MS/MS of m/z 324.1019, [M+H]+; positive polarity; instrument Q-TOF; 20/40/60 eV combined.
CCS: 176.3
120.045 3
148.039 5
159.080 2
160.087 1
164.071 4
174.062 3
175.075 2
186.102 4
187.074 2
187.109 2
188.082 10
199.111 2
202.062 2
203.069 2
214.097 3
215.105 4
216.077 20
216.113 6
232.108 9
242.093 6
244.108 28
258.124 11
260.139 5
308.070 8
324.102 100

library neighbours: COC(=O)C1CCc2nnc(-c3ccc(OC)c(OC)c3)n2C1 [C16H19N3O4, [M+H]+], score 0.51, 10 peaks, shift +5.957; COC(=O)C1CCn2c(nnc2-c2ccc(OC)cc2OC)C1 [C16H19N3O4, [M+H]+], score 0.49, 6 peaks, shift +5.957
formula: C14H17N3O4S
fragments: 308.070 C13H14N3O4S+; 258.124 C14H16N3O2+; 244.108 C13H14N3O2+; 242.093 C13H12N3O2+; 232.108 C12H14N3O2+; 216.113 C12H14N3O+; 216.077 C11H10N3O2+; 188.082 C10H10N3O+
groups: sulfone; methoxy; benzene ring
smiles: COc1ccc(-c2nnc3n2CCS(=O)(=O)CC3)cc1OC
name: 3-(3,4-dimethoxyphenyl)-5H,6H,8H,9H-7lambda6-[1,2,4]triazolo[4,3-d][1,4]thiazepine-7,7-dione
